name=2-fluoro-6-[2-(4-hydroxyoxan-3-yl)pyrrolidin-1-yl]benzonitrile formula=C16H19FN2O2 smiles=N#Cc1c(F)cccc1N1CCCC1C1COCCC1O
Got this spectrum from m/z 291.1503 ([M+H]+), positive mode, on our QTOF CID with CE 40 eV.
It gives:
strong (>30%): 147.0358 [C8H4FN2+] 149.0512 [C8H6FN2+] 172.0560 [C11H7FN+] 189.0825 [C11H10FN2+]
medium (5-30%): 79.0548 [C6H7+] 81.0705 [C6H9+] 91.0547 [C7H7+] 122.0405 [C7H5FN+] 162.0716 [C10H9FN+] 163.0672 [C9H8FN2+] 175.0681 [C10H8FN2+] 187.0690 [C11H8FN2+] 201.0842 [C12H10FN2+] 203.0983 [C12H12FN2+] 215.0978 [C13H12FN2+] 227.0983 [C14H12FN2+]
weak (<5%): 77.0391 [C6H5+] 200.0801 243.1293 [C15H16FN2+]
